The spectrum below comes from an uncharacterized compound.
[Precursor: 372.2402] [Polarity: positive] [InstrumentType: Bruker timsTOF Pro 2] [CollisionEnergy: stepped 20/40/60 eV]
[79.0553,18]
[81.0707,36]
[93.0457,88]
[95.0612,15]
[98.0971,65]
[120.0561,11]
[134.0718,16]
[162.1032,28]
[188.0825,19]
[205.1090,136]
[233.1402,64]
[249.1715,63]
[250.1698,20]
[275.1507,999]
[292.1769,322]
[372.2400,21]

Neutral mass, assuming [M+H]+: 372.2402 - 1.0073 = 371.2329 Da.
30 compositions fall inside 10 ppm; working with C20H29N5O2 (+2.2 ppm; RDBE 9).
How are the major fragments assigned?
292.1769 C14H22N5O2+, loss of C6H8
275.1507 C14H19N4O2+, loss of C6H11N
205.1090 C10H13N4O+, loss of C10H17NO
98.0971 C6H12N+, loss of C14H18N4O2
93.0457 C5H5N2+, loss of C15H25N3O2
This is N-(cyclohex-2-en-1-yl)-4-{N-[(pyrimidin-5-yl)methyl]acetamido}azepane-1-carboxamide (C20H29N5O2): CC(=O)N(Cc1cncnc1)C1CCCN(C(=O)NC2C=CCCC2)CC1
